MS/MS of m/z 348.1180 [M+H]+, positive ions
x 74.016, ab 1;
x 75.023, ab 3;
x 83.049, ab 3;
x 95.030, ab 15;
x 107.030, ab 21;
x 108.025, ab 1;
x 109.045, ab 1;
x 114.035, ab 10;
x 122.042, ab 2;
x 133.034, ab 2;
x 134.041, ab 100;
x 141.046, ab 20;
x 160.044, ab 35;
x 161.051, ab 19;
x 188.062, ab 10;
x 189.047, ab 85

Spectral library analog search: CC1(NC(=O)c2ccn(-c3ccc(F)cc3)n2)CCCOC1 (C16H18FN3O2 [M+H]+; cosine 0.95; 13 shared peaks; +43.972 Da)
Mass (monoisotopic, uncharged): 347.1104
Formulas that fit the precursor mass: C11H26ClN3O3S2 (+0.9 ppm), C17H18FN3O2S (+1.0 ppm), C12H18F5N3OS (+4.8 ppm), C12H16ClF2N7O (+9.9 ppm); 77 CHNOPSFCl formulas within 10 ppm
Chemical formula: C17H18FN3O2S
SMILES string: O=C(c1ccn(-c2ccc(F)cc2)n1)N1CCSC2COCCC21
MS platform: Bruker timsTOF Pro 2
Energy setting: 60 eV
CCS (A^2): 180.3
